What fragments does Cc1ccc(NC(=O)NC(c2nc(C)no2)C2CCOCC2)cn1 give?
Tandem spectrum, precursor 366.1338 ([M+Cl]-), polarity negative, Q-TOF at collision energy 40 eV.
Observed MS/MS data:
107.0615 54 C6H7N2-
110.0624 9 C6H8NO-
181.0622 100 C8H9N2O3-
